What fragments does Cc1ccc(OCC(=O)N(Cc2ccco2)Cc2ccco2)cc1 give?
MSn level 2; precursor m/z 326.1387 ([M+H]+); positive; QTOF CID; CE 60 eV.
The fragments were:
strong (>30%): 81.034
medium (5-30%): 91.054
CCS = 178.6
